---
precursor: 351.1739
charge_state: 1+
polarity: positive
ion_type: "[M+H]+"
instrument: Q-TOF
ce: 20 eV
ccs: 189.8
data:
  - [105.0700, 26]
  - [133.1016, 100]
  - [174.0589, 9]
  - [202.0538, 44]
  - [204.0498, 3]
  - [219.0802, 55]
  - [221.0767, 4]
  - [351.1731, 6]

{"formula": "C18H26N2O3S", "smiles": "CCC(NC(=O)CSCC(=O)N1CCOCC1)c1ccc(C)cc1"}
